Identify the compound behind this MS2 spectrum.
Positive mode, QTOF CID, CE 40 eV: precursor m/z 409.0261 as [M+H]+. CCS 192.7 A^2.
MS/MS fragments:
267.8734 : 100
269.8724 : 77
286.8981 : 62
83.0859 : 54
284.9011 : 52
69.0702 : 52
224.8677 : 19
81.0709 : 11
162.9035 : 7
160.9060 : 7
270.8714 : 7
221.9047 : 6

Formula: C14H21BrN2O3S2
Smiles: NS(=O)(=O)c1cc(C(=O)NCC2CCCCCCC2)sc1Br
Name: 5-bromo-N-(cyclooctylmethyl)-4-sulfamoylthiophene-2-carboxamide
